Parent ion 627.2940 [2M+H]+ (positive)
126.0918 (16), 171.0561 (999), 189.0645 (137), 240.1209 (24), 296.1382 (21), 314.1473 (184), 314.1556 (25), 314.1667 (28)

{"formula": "C17H19N3O3", "fragments": "171.0561 C10H7N2O+", "rdbe": "10", "smiles": "CC(CN(C(=O)c1ccc(-n2cccn2)cc1)C1CC1)C(=O)O", "instrument": "Bruker timsTOF Pro 2", "collision_energy": "40 eV", "ccs": "238.2"}
